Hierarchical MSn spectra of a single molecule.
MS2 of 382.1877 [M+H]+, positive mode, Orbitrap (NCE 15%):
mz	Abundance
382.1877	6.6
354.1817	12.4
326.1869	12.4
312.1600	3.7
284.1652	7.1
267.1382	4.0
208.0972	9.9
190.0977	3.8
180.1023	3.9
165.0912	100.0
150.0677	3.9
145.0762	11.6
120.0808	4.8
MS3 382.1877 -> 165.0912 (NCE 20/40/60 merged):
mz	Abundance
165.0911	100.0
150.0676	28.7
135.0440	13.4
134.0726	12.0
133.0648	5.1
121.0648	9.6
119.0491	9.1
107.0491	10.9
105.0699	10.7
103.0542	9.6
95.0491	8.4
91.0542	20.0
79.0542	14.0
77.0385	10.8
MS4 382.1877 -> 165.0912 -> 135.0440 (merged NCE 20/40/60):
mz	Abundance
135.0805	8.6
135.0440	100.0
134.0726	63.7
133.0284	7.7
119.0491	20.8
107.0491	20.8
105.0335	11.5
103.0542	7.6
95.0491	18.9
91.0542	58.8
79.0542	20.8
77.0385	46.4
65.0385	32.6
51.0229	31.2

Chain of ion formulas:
C20H24N5O3+ -(C10H11N5O)-> C10H13O2+ -(C2H6)-> C8H7O2+
Based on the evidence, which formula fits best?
C20H23N5O3
Translate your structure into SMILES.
COc1ccc(CCNC(=O)C(Cc2ccccc2)n2cnnn2)cc1OC
